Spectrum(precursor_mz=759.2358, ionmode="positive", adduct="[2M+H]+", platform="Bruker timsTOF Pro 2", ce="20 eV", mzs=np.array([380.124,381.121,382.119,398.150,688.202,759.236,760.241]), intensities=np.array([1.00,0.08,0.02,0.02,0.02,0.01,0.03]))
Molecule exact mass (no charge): 379.1144
Give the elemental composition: C18H16F3N3O3
Molecular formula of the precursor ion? C36H33F6N6O6+
